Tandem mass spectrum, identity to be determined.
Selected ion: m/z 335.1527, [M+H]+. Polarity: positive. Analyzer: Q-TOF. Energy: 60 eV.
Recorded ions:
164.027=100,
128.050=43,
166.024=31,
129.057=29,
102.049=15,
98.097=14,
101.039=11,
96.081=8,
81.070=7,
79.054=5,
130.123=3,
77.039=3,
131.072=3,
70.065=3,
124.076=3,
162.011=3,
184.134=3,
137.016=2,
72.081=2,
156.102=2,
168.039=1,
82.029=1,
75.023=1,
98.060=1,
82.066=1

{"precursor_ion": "C18H24ClN2O2+", "fragments": "164.027 C9H7ClN+; 129.057 C9H7N+; 128.050 C9H6N+; 101.039 C8H5+; 98.097 C6H12N+", "diagnostic_ions": "77.039 = phenyl", "formula": "C18H23ClN2O2", "smiles": "COCC1CCCN(C(=O)CCn2ccc3cc(Cl)ccc32)C1"}
